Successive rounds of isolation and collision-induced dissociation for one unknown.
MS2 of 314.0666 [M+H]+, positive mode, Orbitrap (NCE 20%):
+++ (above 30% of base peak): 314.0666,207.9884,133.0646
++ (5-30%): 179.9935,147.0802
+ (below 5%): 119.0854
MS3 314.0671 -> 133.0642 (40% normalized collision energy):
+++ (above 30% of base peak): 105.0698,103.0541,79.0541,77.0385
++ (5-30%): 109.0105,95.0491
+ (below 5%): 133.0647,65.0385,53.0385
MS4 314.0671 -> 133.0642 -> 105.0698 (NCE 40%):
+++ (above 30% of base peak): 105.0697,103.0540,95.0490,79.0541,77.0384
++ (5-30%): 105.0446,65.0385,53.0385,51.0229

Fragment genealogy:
C17H16NOS2+ -(C8H7NS2)-> C9H9O+ -(CO)-> C8H9+
{"formula": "C17H15NOS2", "smiles": "Cc1ccc(C(=O)CSc2nc3ccccc3s2)c(C)c1"}
